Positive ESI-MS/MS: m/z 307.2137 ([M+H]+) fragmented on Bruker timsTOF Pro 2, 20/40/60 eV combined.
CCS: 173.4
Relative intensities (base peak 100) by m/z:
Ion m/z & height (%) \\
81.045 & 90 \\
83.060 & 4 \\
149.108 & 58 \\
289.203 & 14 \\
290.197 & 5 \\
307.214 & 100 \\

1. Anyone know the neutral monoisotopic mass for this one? 306.2056
2. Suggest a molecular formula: C16H26N4O2
3. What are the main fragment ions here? 289.203 C16H25N4O+, 149.108 C9H13N2+, 83.060 C4H7N2+, 81.045 C4H5N2+
4. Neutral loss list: H2O (water) to 289.203
5. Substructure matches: amide, alcohol, tertiary amine, piperidine, pyrazole
6. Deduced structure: NC(=O)CC1(O)CCCN(Cc2ccn(C3CCCC3)n2)C1
7. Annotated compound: 2-{1-[(1-cyclopentyl-1H-pyrazol-3-yl)methyl]-3-hydroxypiperidin-3-yl}acetamide
